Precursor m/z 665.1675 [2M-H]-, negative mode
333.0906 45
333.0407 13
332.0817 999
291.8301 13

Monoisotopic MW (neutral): 333.0880
Elemental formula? C16H16ClN3O3
MS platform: Bruker timsTOF Pro 2
Energy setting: 20 eV
Collision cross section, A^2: 236.8
